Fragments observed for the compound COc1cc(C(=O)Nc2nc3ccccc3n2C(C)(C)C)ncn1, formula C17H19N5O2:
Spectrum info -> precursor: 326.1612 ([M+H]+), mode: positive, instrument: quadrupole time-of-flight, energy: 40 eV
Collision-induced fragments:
70.029	10
109.040	5	C5H5N2O+
111.056	72	C5H7N2O+
160.051	100	C8H6N3O+
184.051	2
229.073	7
252.088	5	C13H10N5O+
270.099	24	C13H12N5O2+
Ion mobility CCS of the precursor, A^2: 175.3
